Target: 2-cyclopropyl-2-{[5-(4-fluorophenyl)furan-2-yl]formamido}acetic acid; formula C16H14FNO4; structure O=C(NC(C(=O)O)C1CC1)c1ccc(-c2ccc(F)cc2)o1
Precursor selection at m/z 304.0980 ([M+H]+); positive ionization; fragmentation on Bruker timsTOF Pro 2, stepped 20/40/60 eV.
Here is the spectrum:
m/z        intensità
=====================
133.046    999
189.036    980
206.062    36
258.093    145
304.099    39
Collision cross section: 170.0
